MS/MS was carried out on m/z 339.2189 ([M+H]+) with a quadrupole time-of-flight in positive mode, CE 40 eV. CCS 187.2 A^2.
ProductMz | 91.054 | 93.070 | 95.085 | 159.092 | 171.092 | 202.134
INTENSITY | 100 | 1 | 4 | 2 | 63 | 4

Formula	C20H26N4O
Precursor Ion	C20H27N4O+
Fragments	202.134 C12H16N3+; 171.092 C11H11N2+; 95.085 C7H11+; 91.054 C7H7+
Rdbe	10
Smiles	CN(Cc1nccn1Cc1ccccc1)C(=O)NC(C1CC1)C1CC1
Name	1-[(1-benzyl-1H-imidazol-2-yl)methyl]-3-(dicyclopropylmethyl)-1-methylurea
